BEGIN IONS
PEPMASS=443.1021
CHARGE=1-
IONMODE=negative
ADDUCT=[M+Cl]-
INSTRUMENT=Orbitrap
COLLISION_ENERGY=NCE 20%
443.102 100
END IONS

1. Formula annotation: C21H25ClO6
2. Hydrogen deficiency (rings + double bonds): 9
